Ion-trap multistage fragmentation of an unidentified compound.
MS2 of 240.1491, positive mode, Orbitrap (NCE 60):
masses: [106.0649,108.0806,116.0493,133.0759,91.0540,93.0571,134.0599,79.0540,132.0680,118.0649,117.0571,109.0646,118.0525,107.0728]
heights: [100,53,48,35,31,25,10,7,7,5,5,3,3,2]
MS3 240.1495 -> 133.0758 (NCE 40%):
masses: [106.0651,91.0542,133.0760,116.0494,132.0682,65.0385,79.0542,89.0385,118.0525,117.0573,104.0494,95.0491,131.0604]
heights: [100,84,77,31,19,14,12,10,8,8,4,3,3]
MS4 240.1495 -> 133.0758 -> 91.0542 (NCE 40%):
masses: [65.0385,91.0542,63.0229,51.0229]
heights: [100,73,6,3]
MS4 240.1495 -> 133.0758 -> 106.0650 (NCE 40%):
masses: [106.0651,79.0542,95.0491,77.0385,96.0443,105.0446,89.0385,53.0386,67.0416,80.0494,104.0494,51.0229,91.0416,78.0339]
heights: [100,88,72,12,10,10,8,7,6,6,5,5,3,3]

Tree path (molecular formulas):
C15H18N3+ -(C7H9N)-> C8H9N2+ -(CH2N2)-> C7H7+
C15H18N3+ -(C7H9N)-> C8H9N2+ -(CHN)-> C7H8N+
adduct	[M+H]+
formula	C15H17N3
smiles	Cc1ccccc1N=C(N)Nc1ccccc1C
name	1,3-Di-o-tolylguanidine
